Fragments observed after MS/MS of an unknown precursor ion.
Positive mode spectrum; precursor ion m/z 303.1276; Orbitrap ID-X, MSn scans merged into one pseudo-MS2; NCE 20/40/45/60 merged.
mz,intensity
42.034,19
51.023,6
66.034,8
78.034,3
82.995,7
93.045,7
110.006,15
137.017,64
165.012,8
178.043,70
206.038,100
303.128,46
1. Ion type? [M+H]+
2. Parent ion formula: C15H19N4OS+
3. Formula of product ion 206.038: C9H8N3OS+
4. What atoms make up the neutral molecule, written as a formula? C15H18N4OS
5. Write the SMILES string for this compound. Cc1nc(N)c2c(C)c(C(=O)N3CCCC4CC43)sc2n1
